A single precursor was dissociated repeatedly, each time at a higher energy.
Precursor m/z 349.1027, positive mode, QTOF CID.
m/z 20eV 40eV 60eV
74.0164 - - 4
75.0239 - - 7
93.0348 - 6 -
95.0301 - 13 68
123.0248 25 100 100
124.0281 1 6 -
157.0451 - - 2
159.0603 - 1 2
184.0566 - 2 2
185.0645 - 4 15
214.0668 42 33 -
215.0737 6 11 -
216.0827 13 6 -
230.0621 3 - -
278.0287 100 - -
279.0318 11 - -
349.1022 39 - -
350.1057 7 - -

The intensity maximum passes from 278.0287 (C13H9FNO3S+) at low energy to 123.0248 (C7H4FO+) at high energy.
adduct: [M+H]+
fragments: 278.0287 C13H9FNO3S+; 216.0827 C13H11FNO+; 214.0668 C13H9FNO+; 123.0248 C7H4FO+; 95.0301 C6H4F+
formula: C17H17FN2O3S
smiles: CC1(NS(=O)(=O)c2ccc(NC(=O)c3ccc(F)cc3)cc2)CC1
name: 4-fluoro-N-{4-[(1-methylcyclopropyl)sulfamoyl]phenyl}benzamide
